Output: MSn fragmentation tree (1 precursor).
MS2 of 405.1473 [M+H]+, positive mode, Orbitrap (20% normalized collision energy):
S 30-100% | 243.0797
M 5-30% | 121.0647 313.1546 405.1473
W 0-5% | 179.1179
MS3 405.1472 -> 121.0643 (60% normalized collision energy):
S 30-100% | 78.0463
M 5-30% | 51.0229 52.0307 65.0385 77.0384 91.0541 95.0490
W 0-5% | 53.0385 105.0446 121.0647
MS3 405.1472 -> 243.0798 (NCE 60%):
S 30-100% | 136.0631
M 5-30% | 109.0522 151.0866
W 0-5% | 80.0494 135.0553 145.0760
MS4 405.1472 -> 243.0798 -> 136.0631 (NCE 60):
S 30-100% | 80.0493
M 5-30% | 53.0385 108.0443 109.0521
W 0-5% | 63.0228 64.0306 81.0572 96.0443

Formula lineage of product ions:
C20H25N2O5S+ -(C12H16N2O4S)-> C8H9O+
C20H25N2O5S+ -(C10H10O2)-> C10H15N2O3S+ -(C3H7O2S)-> C7H8N2O+
1. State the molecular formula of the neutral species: C20H24N2O5S
2. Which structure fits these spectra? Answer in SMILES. COc1ccc(CCC(=O)Nc2cc(N3CCCS3(=O)=O)ccc2OC)cc1
